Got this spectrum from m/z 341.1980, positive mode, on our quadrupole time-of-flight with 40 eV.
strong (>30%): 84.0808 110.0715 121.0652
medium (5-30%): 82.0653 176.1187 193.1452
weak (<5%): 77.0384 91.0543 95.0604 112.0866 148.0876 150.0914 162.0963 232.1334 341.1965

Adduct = [M+H]+
Neutral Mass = 340.1899
Candidate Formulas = C16H33FO2S2 (+0.4 ppm), C19H24N4O2 (+2.3 ppm), C16H28ClF3N2 (+4.2 ppm), C16H28N4O2S (-7.6 ppm), C12H29N4O5P (+9.3 ppm); 37 CHNOPSFCl formulas within 10 ppm
Formula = C19H24N4O2
Fragments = 193.1452 C10H17N4+, 176.1187 C10H14N3+, 121.0652 C8H9O+, 110.0715 C5H8N3+, 84.0808 C5H10N+
Groups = amide, methoxy, benzene ring, piperidine
Smiles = COc1ccc(CC(=O)N2CCC(Nc3ccc(C)nn3)CC2)cc1
Name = 2-(4-methoxyphenyl)-1-{4-[(6-methylpyridazin-3-yl)amino]piperidin-1-yl}ethan-1-one
